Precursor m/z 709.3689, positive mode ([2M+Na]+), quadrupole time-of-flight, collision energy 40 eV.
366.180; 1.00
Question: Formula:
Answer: C19H25N3O3
